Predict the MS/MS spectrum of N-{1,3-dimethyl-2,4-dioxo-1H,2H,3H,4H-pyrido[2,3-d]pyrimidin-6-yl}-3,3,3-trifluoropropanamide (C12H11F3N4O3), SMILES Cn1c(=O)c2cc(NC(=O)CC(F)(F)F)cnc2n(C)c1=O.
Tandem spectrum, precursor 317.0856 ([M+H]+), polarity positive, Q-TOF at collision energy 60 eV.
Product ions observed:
148.0509 100 C7H6N3O+
121.0400 93
119.0243 64
93.0450 55
111.0057 51 C3H2F3O+
95.0606 39
135.0416 33
205.0592 29
107.0483 29
120.0563 25
94.0523 21
176.0458 21 C8H6N3O2+
